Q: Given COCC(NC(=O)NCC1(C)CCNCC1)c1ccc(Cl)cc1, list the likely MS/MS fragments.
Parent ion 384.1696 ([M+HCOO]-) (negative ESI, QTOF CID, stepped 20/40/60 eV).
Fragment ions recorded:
338.1647 100
152.0265 51
384.1704 30
110.9997 18
306.1348 4
